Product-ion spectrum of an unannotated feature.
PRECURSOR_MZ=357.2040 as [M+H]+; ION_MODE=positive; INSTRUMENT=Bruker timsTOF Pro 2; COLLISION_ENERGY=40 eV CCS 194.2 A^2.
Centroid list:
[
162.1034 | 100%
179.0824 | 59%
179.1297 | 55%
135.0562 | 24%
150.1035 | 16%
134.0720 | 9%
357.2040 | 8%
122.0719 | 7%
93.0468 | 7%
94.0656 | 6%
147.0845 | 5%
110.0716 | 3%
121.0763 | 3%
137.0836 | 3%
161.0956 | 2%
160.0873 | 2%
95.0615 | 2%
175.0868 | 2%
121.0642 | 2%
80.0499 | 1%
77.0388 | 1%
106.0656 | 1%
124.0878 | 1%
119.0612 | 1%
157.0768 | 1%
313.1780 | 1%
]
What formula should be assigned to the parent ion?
C18H25N6O2+
Key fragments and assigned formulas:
179.1297 C9H15N4+; 179.0824 C9H11N2O2+; 162.1034 C9H12N3+
Lost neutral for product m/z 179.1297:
C9H10N2O2
Which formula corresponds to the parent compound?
C18H24N6O2
IHD?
10
Which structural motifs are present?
amide; pyrazole
What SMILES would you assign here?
CC1Cc2c(C(=O)NCc3nnc(C4CC4)n3C3CC3)n[nH]c2C(C)O1
